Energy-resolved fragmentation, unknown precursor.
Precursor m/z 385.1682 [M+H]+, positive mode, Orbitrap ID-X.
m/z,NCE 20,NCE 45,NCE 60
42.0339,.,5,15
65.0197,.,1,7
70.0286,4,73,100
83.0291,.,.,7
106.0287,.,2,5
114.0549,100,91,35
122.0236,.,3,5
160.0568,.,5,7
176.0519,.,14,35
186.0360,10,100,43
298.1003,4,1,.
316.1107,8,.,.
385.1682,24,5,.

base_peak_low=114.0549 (C5H8NO2+); base_peak_high=70.0286 (C3H4NO+)
Fragments: 186.0360 C8H6F2NO2+; 114.0549 C5H8NO2+; 70.0286 C3H4NO+; 42.0339 C2H4N+
Formula: C17H22F2N4O4
Smiles: O=C(c1ccnc(OCC(F)F)c1)N1CCN(C(=O)N2CCOCC2)CC1
